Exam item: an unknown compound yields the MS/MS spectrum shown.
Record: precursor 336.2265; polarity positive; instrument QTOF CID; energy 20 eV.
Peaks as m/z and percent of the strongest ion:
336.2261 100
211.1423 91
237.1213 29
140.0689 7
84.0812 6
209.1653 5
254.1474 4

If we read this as [M+H]+, the neutral should be 336.2265 - 1.0073 = 335.2192 Da.
Mass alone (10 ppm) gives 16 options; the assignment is C16H28F3N3O, error +2.3 ppm, RDBE 3.
Assign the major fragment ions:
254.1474 C10H19F3N3O+, loss of C6H10
237.1213 C10H16F3N2O+, loss of C6H13N
211.1423 C9H18F3N2+, loss of C7H11NO
209.1653 C12H21N2O+, loss of C4H8F3N
140.0689 C5H9F3N+, loss of C11H20N2O
84.0812 C5H10N+, loss of C11H19F3N2O
Q: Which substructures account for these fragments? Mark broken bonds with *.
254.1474 *NC(=O)N1CCC(CN(CC)CC(F)(F)F)C1
237.1213 *C(=O)N1CCC(CN(CC)CC(F)(F)F)C1
211.1423 *N1CCC(CN(CC)CC(F)(F)F)C1
209.1653 *CC1CCN(C(=O)NC2CCCCC2)C1
Assigned: N-cyclohexyl-3-{[ethyl(2,2,2-trifluoroethyl)amino]methyl}pyrrolidine-1-carboxamide / C16H28F3N3O / CCN(CC1CCN(C(=O)NC2CCCCC2)C1)CC(F)(F)F
